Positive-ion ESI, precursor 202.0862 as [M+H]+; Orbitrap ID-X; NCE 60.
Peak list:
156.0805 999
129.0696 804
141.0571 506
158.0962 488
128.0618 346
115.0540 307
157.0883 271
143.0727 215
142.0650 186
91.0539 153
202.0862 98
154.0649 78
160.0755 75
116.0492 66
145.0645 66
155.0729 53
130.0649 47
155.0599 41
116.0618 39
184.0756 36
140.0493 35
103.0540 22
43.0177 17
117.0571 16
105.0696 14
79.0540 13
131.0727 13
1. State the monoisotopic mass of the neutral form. 201.0790
2. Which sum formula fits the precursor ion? C12H12NO2+
3. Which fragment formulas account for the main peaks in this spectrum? 158.0962 C11H12N+; 157.0883 C11H11N+; 156.0805 C11H10N+; 143.0727 C10H9N+; 141.0571 C10H7N+
4. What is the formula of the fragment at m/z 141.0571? C10H7N+
5. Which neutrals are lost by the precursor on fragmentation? CO2 (carbon dioxide) to 158.0962; CH2O2 (formic acid (or H2O + CO)) to 156.0805
6. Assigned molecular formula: C12H11NO2
7. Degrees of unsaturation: 8
8. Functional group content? carboxylic acid; benzene ring; pyridine
9. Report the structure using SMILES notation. Cc1ccc2nc(C)c(C(=O)O)cc2c1
10. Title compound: 2,6-Dimethylquinoline-3-carboxylic acid
